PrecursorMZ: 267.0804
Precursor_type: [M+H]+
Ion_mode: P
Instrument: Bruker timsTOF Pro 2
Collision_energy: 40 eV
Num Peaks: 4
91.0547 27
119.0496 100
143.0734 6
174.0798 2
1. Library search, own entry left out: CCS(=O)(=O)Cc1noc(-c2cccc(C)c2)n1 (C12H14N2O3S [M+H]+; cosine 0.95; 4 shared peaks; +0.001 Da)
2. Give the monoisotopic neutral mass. 266.0725
3. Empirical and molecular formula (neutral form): C12H14N2O3S
4. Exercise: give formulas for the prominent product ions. 91.0547 C7H7+
5. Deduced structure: CCS(=O)(=O)Cc1noc(-c2ccc(C)cc2)n1
